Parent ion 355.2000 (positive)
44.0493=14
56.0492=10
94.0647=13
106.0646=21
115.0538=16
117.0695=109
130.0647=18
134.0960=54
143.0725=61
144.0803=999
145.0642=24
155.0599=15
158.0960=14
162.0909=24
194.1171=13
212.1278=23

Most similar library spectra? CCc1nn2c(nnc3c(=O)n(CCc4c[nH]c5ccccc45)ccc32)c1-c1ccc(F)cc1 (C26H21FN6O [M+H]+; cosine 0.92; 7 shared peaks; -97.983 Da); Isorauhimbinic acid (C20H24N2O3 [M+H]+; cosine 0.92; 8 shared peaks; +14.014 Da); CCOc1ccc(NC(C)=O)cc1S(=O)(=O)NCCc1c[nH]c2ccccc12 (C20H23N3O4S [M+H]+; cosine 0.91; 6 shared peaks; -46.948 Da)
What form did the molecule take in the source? [M+H]+
Determine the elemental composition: C21H26N2O3
Q: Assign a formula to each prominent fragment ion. 144.0803 C10H10N+, 143.0725 C10H9N+, 134.0960 C9H12N+, 117.0695 C9H9+
Biosynthetic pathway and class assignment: Alkaloids / Tryptophan alkaloids / Yohimbine-like alkaloids
Q: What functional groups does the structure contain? ester, alcohol, methoxy, tertiary amine, benzene ring, indole, piperidine
Predicted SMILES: COC(=O)C1C(O)CCC2CN3CCc4c([nH]c5ccccc45)C3CC21
Usual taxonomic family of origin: Apocynaceae
MS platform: Orbitrap ID-X
Energy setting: NCE 60%
